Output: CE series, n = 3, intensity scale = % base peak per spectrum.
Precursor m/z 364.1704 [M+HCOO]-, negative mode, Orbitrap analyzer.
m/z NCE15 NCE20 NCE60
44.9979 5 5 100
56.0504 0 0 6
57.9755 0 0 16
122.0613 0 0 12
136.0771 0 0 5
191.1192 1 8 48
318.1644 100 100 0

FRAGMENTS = 318.1644 C17H24N3OS-, 191.1192 C11H15N2O-, 122.0613 C7H8NO-, 57.9755 CNS-
FORMULA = C17H25N3OS
SMILES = COc1cccc(N2CCN(C(=S)NC3CCCC3)CC2)c1
